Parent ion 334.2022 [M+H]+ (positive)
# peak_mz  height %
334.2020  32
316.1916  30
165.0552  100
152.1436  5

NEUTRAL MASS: 333.1940
FORMULA: C19H27NO4
FRAGMENTS: 316.1916 C19H26NO3+, 165.0552 C9H9O3+, 152.1436 C10H18N+
NEUTRAL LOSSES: H2O (water) to 316.1916
GROUPS: amide, alcohol, methoxy, benzene ring, pyrrolidine
SMILES: c1ccc(OC)c(C(=O)N2CCCC2C2CCCCC2O)c1OC
INSTRUMENT: Bruker timsTOF Pro 2
COLLISION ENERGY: 20 eV
CCS: 174.9
